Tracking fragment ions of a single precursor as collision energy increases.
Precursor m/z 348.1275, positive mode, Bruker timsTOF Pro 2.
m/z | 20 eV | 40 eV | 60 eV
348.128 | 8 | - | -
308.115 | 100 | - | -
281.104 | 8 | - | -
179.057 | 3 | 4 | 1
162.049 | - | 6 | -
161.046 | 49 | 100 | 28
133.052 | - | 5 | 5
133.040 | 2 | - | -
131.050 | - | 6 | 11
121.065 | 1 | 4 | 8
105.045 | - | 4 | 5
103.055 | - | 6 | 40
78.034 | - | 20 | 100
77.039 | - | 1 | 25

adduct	[M+H]+
fragments	308.115 C16H14N5O2+, 131.050 C9H7O+, 103.055 C8H7+, 77.039 C6H5+
formula	C16H15F2N5O2
smiles	Cn1nnc2c(C(=O)NCCc3ccccc3OC(F)F)ccnc21
name	N-{2-[2-(difluoromethoxy)phenyl]ethyl}-3-methyl-3H-[1,2,3]triazolo[4,5-b]pyridine-7-carboxamide
